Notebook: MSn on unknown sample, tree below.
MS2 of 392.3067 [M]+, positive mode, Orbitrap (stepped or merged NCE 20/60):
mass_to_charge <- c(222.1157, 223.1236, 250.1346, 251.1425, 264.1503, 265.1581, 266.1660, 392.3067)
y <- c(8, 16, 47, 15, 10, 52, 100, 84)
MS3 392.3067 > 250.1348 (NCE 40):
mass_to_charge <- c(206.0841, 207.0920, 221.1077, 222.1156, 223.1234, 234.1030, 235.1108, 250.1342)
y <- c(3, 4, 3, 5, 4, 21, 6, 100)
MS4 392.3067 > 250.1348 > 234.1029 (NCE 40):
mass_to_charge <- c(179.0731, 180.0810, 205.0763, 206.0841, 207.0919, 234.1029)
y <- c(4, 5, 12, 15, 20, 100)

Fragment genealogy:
C26H38N3+ -(C10H22)-> C16H16N3+ -(CH4)-> C15H12N3+
{"formula": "C26H38N3+", "class": "Benzoquinolines", "smiles": "CCCCCCCCC[n+]1c2cc(N(C)C)ccc2cc2ccc(N(C)C)cc21"}
